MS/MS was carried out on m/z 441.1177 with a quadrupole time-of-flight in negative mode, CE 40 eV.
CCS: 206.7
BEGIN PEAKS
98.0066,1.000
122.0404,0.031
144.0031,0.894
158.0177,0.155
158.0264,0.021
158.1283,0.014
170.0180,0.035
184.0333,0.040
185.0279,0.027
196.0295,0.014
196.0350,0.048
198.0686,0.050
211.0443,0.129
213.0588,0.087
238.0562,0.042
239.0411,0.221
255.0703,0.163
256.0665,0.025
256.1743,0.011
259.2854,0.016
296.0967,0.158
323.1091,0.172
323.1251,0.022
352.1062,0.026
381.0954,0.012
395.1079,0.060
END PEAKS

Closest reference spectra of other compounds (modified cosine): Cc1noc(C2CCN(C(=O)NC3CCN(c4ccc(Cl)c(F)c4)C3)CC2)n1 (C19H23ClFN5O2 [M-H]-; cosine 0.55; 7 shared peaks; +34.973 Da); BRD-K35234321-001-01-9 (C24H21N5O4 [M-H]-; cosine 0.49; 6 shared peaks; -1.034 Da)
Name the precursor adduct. [M+HCOO]-
Formulas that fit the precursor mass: C13H25ClF3N2O4P (+0.6 ppm), C18H22ClFN4OS (+2.0 ppm), C20H22F2O4S (-3.0 ppm), C11H18F6N6OS (+7.1 ppm), C20H25FO3S2 (-8.6 ppm); 181 CHNOPSFCl formulas within 10 ppm
Which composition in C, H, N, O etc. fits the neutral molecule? C18H22ClFN4OS
Which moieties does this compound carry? aniline nitrogen; urea; benzene ring; pyrrolidine; thiazole; aryl fluoride; aryl chloride
Compound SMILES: Cc1cnc(C(C)(C)NC(=O)NC2CCN(c3ccc(Cl)c(F)c3)C2)s1
